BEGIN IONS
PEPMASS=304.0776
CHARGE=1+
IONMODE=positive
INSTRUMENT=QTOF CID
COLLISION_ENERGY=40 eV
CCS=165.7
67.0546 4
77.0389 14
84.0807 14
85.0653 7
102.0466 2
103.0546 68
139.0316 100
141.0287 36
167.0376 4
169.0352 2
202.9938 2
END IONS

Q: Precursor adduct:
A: [M+H]+
Q: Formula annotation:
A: C13H18ClNO3S
Q: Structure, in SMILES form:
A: Cc1cc(S(=O)(=O)NCC2CCCO2)c(C)cc1Cl
